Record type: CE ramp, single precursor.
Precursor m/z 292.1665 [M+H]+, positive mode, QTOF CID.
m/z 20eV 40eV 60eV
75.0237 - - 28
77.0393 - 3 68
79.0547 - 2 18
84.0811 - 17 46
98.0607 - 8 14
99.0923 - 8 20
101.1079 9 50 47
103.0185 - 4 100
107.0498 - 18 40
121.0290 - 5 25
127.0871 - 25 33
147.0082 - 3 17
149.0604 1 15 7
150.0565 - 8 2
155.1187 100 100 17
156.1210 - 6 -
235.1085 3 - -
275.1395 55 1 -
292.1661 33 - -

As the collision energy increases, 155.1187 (C8H15N2O+) gives way to 103.0185 (C7H3O+) as the dominant ion.
fragments	275.1395 C15H19N2O3+, 155.1187 C8H15N2O+, 149.0604 C9H9O2+, 127.0871 C6H11N2O+, 121.0290 C7H5O2+, 107.0498 C7H7O+, 103.0185 C7H3O+, 101.1079 C5H13N2+
formula	C15H21N3O3
smiles	CC1CNCCN1C(=O)CCOc1ccc(C(N)=O)cc1
